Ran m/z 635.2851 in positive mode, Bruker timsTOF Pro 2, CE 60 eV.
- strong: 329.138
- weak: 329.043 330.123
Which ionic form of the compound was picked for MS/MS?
[2M+Na]+
Mass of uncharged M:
306.1481
Formula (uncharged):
C18H18N4O
Formula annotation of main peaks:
329.138 C18H18N4NaO+
